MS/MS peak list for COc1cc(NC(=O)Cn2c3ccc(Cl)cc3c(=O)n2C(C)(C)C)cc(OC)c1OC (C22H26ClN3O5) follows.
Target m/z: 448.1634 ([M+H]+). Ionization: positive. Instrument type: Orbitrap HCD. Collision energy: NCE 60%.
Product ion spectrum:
- 57.0698 (85) C4H9+
- 126.0104 (120)
- 152.9977 (125)
- 153.0213 (961) C7H6ClN2+
- 153.0783 (95)
- 154.0053 (391)
- 164.0705 (77) C9H10NO2+
- 165.0784 (78)
- 168.0656 (321) C8H10NO3+
- 169.0164 (891) C7H6ClN2O+
- 171.0081 (194)
- 178.0500 (717) C9H8NO3+
- 181.0163 (999) C8H6ClN2O+
- 184.0969 (82) C9H14NO3+
- 193.0734 (677)
- 210.0761 (87) C10H12NO4+
